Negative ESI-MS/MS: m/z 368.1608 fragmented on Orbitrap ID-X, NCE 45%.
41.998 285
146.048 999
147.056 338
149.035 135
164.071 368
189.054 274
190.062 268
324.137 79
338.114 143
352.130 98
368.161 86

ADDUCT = [M-H]-
CANDIDATE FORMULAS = C12H27N5O6S (-0.3 ppm), C12H24F5N3O4 (-1.7 ppm), C20H23N3O4 (-2.1 ppm); 32 CHNOPSFCl formulas within 5 ppm
FORMULA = C20H23N3O4
SMILES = COc1cc(C)c(C(C)NC(=O)c2ccc3[nH]c(=O)n(C)c3c2)cc1OC
